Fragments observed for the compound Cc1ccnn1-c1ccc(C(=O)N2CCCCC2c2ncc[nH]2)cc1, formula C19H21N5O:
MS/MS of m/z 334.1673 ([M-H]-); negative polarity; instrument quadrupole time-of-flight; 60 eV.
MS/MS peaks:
│ m/z │ Intensity │ Ion │
│ 106.0524 │ 10 │ C6H6N2- │
│ 107.0605 │ 34 │ C6H7N2- │
│ 117.0460 │ 100 │ C7H5N2- │
│ 119.0623 │ 7 │ C7H7N2- │
│ 131.0602 │ 13 │ C8H7N2- │
│ 133.0761 │ 14 │ C8H9N2- │
│ 142.0515 │ 19 │ C9H6N2- │
│ 157.0796 │ 29 │  │
CCS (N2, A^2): 189.8
